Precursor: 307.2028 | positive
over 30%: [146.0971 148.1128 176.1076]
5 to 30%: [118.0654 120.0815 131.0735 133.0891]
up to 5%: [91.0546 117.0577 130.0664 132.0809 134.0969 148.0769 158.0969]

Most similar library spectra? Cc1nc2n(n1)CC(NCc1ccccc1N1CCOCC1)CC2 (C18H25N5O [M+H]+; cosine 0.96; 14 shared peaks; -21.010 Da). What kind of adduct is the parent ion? [M+H]+. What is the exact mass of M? 306.1943. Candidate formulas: C10H26N8OS (+1.6 ppm), C17H26N2O3 (+3.9 ppm), C15H23FN6 (-4.2 ppm); 15 CHNOPSFCl formulas within 10 ppm. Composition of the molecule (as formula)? C17H26N2O3. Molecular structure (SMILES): OC1(CNCc2ccccc2N2CCOCC2)CCOCC1. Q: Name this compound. 4-[({[2-(morpholin-4-yl)phenyl]methyl}amino)methyl]oxan-4-ol. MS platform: Bruker timsTOF Pro 2. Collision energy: 40 eV.
